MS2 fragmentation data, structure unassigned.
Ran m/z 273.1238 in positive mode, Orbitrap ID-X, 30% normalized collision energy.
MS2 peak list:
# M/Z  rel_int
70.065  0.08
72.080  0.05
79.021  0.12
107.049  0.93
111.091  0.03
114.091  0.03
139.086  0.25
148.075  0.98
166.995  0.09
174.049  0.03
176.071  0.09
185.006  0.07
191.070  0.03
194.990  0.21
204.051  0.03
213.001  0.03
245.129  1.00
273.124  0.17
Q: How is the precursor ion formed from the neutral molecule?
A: [M+H]+
Q: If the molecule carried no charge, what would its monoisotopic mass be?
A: 272.1161
Q: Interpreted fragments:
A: 245.129 C14H17N2O2+; 176.071 C10H10NO2+; 148.075 C9H10NO+; 139.086 C7H11N2O+; 107.049 C7H7O+
Q: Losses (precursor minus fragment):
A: CO (carbon monoxide) to 245.129
Q: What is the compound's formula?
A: C15H16N2O3
Q: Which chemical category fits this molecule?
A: Carboxylic acids and derivatives / Amino acids, peptides, and analogues
Q: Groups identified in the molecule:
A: lactam; phenol; benzene ring; piperazine; pyrrolidine
Q: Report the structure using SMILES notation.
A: CN1C(=O)C2CCCN2C(=O)C1=Cc1ccc(O)cc1
